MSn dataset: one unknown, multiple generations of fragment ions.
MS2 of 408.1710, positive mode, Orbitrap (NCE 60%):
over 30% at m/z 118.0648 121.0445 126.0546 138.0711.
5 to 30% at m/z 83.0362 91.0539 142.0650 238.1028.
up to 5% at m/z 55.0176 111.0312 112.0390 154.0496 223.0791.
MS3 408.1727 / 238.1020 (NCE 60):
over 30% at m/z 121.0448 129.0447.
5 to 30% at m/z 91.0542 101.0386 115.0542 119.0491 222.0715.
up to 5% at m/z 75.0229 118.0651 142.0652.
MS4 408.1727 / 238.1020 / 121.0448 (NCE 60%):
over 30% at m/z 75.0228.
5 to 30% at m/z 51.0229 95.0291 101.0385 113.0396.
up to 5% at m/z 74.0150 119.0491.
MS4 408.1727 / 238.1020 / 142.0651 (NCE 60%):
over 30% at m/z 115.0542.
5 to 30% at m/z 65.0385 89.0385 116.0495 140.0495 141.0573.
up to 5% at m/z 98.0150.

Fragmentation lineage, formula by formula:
C23H23FN3O3+, minus C7H10N2O3 gives C16H13FN+, minus C8H7N gives C8H6F+
C23H23FN3O3+, minus C7H10N2O3 gives C16H13FN+, minus C6H5F gives C10H8N+
Q: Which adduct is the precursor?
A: [M+H]+
Q: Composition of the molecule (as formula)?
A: C23H22FN3O3
Q: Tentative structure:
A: COc1cc(CCC(=O)NCC(c2ccc(F)cc2)c2c[nH]c3ccccc23)on1
